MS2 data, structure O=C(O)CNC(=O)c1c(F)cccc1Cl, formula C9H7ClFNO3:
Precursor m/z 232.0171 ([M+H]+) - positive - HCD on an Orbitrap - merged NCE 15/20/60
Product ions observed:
<pre>
m_z: 108.984; intensity: 6
m_z: 111.024; intensity: 3
m_z: 128.990; intensity: 5
m_z: 147.000; intensity: 6
m_z: 156.985; intensity: 100
m_z: 186.012; intensity: 4
m_z: 214.007; intensity: 3
m_z: 232.018; intensity: 6
</pre>
